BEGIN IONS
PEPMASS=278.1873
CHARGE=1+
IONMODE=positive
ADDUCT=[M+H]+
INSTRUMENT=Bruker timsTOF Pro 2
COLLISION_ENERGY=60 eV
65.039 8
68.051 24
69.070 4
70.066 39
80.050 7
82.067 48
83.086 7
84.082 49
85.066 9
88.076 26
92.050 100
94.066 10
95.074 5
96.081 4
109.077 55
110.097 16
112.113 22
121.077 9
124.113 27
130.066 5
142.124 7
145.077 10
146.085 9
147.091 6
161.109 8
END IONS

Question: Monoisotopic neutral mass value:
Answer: 277.1790
Question: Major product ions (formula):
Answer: 124.113 C8H14N+, 109.077 C6H9N2+, 92.050 C6H6N+, 88.076 C4H10NO+, 84.082 C5H10N+, 82.067 C5H8N+, 70.066 C4H8N+, 68.051 C4H6N+
Question: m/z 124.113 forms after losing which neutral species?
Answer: C7H10N2O2
Question: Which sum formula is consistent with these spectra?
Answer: C15H23N3O2
Question: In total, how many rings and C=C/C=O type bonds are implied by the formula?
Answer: 6
Question: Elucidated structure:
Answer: CCC(C(=O)O)N1CCC(Nc2cccc(C)n2)CC1
Question: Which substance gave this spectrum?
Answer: 2-{4-[(6-methylpyridin-2-yl)amino]piperidin-1-yl}butanoic acid
